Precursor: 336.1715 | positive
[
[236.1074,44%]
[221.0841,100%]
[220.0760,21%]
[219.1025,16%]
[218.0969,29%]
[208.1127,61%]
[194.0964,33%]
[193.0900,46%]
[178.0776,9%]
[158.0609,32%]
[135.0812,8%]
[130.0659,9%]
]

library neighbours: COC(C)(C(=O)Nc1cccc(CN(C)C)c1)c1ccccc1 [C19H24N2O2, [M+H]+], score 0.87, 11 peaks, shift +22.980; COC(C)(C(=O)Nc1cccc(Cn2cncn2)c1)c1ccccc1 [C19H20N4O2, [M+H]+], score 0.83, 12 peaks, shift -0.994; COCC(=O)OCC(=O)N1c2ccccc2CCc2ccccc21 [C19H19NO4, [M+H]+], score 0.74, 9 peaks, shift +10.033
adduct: [M+H]+
formula: C20H21N3O2
fragments: 221.0841 C15H11NO+; 208.1127 C15H14N+; 193.0900 C14H11N+
smiles: COC(C)(C(=O)Nc1cccc(Cn2cccn2)c1)c1ccccc1
instrument: Bruker timsTOF Pro 2
collision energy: 40 eV
ccs: 181.0
